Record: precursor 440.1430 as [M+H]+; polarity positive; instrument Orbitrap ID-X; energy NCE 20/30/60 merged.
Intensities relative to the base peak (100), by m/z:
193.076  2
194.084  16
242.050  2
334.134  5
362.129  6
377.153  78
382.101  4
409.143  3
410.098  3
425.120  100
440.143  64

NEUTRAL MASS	439.1354
PRECURSOR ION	C26H22N3O2S+
FRAGMENTS	425.120 C25H19N3O2S+; 377.153 C25H19N3O+; 194.084 C13H10N2+
NEUTRAL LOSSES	CH3 (a methyl radical) to 425.120
FORMULA	C26H21N3O2S
RDBE	18
CLASS	Organoheterocyclic compounds > Azoles > Imidazoles
GROUPS	methoxy; benzene ring; pyridine; imidazole
SMILES	COc1ccc2cc(-c3nc(-c4ccc([S+](C)[O-])cc4)[nH]c3-c3ccncc3)ccc2c1
